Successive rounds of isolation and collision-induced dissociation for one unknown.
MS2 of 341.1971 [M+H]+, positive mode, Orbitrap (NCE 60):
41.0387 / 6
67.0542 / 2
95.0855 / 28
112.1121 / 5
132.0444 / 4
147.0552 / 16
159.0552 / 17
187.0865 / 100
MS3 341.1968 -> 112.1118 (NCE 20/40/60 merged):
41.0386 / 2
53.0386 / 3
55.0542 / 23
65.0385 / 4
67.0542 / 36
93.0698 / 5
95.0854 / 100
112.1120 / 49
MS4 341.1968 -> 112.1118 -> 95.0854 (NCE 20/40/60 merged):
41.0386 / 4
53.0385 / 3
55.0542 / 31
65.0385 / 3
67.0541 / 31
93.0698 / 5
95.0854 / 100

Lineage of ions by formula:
C19H25N4O2+ -(C12H11N3O2)-> C7H14N+ -(H3N)-> C7H11+
formula: C19H24N4O2
smiles: C(=O)(NC(C)Cn1ncc2ccccc2c1=O)NC1CC2CCC1C2
